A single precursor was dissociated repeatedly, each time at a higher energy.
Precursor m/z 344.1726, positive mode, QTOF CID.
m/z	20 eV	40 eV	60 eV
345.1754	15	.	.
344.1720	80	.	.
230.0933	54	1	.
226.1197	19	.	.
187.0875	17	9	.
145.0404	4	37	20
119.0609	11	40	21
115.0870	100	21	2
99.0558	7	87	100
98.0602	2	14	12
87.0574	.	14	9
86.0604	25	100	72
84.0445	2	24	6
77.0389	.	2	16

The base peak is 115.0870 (C5H11N2O+) when the collision energy is low and 99.0558 (C4H7N2O+) when it is high.
Precursor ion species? [M+H]+
Main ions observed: 230.0933 C12H12N3O2+, 187.0875 C11H11N2O+, 145.0404 C8H5N2O+, 119.0609 C7H7N2+, 115.0870 C5H11N2O+, 99.0558 C4H7N2O+, 98.0602 C5H8NO+, 86.0604 C4H8NO+
Neutral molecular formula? C17H21N5O3
Structure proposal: CC(CNC(=O)N1CCNC(=O)CC1)c1nc(-c2ccccc2)no1
